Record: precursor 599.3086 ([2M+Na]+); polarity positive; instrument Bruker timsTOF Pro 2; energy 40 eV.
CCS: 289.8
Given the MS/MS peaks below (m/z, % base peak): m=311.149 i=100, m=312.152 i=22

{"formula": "C15H20N4O2", "rdbe": "8"}
